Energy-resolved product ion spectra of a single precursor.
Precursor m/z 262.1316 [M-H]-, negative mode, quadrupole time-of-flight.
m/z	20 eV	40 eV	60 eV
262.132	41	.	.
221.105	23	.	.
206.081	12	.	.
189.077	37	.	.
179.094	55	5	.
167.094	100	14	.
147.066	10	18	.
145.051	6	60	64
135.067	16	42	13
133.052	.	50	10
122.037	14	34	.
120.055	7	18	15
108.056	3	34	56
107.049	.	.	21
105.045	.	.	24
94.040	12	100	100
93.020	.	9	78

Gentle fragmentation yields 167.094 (C7H11N4O-) as the main ion, while stronger fragmentation makes 94.040 (C4H4N3-) the main ion.
1. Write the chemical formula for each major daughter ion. 189.077 C9H9N4O-, 179.094 C8H11N4O-, 167.094 C7H11N4O-, 145.051 C7H5N4-, 135.067 C6H7N4-, 133.052 C6H5N4-, 122.037 C5H4N3O-, 108.056 C5H6N3-
2. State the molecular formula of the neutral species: C12H17N5O2
3. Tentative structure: COC1CC(c2ncn[nH]2)N(Cc2cc(C)no2)C1
